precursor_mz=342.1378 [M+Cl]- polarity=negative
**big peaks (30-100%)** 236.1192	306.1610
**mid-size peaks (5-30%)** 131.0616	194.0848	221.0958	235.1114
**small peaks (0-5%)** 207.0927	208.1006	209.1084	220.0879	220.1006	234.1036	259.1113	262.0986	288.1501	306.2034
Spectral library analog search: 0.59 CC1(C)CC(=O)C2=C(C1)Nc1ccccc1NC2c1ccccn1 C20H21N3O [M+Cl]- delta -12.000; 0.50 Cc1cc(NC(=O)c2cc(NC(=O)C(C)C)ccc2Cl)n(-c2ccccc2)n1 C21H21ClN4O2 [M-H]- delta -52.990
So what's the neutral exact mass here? 307.1685
Which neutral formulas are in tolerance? C19H21N3O (-0.2 ppm), C11H22F5N3O (+0.3 ppm), C9H19F2N9O (+1.1 ppm); 8 CHNOPSFCl formulas within 5 ppm
Determine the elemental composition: C19H21N3O
Connectivity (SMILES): CCCC(=O)Nc1cc(-c2nc3ccc(C)cc3[nH]2)ccc1C
Name: N-[2-METHYL-5-(6-METHYL-1H-1,3-BENZODIAZOL-2-YL)PHENYL]BUTANAMIDE
Which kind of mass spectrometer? Orbitrap ID-X, MSn scans merged into one pseudo-MS2
CE: merged NCE 15/20/40/60
